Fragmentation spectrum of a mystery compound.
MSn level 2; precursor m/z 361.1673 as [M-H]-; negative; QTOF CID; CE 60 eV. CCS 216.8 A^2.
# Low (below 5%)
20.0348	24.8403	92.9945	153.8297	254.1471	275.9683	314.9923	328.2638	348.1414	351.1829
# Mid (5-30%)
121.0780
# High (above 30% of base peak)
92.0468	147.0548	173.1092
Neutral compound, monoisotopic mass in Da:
362.1743
What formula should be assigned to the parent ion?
C21H21N4O2-
Assigned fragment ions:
173.1092 C11H13N2-; 121.0780 C7H9N2-
Formula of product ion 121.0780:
C7H9N2-
Which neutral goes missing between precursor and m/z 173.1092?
C10H8N2O2
Elemental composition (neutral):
C21H22N4O2
What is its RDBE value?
13
Groups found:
amide; benzene ring; pyrazole
Annotation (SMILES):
CCCC(=O)Nc1cccc(NC(=O)c2cnn(-c3ccccc3)c2)c1C
